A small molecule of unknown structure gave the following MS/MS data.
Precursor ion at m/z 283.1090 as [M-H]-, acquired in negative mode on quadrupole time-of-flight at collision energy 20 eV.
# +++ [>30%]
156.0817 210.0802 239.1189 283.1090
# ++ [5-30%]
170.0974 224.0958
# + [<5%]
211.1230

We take [M-H]-, so the intact neutral weighs 283.1090 + 1.0073 = 284.1163 Da.
Against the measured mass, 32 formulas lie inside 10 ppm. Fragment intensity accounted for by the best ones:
C16H16N2O3 +0.6 ppm, 98%
C8H20N4O5S +2.9 ppm, 100%
C10H17N6O2P +4.3 ppm, 98%
Coverage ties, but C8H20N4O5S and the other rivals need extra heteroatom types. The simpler C16H16N2O3 is right (+0.6 ppm; RDBE 10).
Consistent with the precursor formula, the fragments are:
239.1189 C15H15N2O-, loss of carbon dioxide (CO2)
224.0958 C14H12N2O-, loss of C2H3O2
211.1230 C14H15N2-, loss of C2O3
210.0802 C13H10N2O-, loss of C3H5O2
156.0817 C11H10N-, loss of C5H5NO3
Structural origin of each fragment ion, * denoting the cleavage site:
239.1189 *C1(NC(=O)c2cc3cc(C)ccc3nc2C)CC1
156.0817 *c1cc2cc(C)ccc2nc1C
Answer: C16H16N2O3, Cc1ccc2nc(C)c(C(=O)NC3(C(=O)O)CC3)cc2c1
